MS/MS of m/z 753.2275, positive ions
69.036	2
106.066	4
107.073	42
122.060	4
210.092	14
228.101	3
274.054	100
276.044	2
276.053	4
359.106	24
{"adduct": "[2M+H]+", "formula": "C18H20N2O5S", "fragments": "359.106 C18H19N2O4S+; 274.054 C14H12NO3S+; 122.060 C7H8NO+; 107.073 C7H9N+; 106.066 C7H8N+", "smiles": "Cc1cccc(NS(=O)(=O)c2cccc(C(=O)NCC(C)C(=O)O)c2)c1", "instrument": "Bruker timsTOF Pro 2", "collision_energy": "60 eV", "ccs": "262.3"}
